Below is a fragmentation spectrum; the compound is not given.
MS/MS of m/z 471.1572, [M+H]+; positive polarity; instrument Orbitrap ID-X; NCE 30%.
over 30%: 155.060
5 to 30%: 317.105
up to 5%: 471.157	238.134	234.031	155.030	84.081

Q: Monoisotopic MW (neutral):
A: 470.1501
Q: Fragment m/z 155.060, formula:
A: C10H7N2+
Q: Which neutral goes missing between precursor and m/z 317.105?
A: C10H6N2
Q: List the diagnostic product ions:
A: 84.081 = tetrahydropyridinium (piperidine type)
Q: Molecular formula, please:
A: C23H21F3N6S
Q: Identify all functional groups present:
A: tertiary amine; nitrile; benzene ring; indole; piperidine; thiophene; pyrimidine
Q: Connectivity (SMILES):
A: N#Cc1cc2cc(CN3CCC(Nc4ncnc5sc(CC(F)(F)F)cc45)CC3)ccc2[nH]1
